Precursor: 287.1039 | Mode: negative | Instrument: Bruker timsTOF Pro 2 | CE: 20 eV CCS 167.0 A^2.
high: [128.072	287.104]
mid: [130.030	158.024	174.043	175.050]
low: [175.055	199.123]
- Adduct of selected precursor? [M-H]-
- Computed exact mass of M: 288.1110
- Precursor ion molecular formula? C15H15N2O4-
- Annotate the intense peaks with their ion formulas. 174.043 C9H6N2O2-; 158.024 C9H4NO2-; 128.072 C6H10NO2-
- m/z 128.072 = C6H10NO2-
- Which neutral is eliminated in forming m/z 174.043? C6H9O2
- Provide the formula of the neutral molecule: C15H16N2O4
- RDB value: 9
- Functional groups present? carboxylic acid, amide, benzene ring, pyrrolidine
- Compound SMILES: CC1(C(=O)O)CCN(C(=O)Cc2noc3ccccc23)C1
- Putative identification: 1-[2-(1,2-benzoxazol-3-yl)acetyl]-3-methylpyrrolidine-3-carboxylic acid
